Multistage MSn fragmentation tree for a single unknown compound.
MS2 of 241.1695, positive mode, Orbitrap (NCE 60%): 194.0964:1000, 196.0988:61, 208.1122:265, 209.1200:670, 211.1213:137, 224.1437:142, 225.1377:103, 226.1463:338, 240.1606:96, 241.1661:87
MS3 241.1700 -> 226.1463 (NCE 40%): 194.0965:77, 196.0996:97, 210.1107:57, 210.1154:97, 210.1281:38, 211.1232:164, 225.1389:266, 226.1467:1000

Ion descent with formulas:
C16H21N2+ -(CH3)-> C15H18N2+
- How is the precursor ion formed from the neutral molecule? [M+H]+
- Which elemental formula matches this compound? C16H20N2
- What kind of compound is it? Biphenyls and derivatives
- Deduced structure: Cc1cc(-c2cc(C)c(N)c(C)c2)cc(C)c1N
- Identified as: 3,3',5,5'-Tetramethylbenzidine
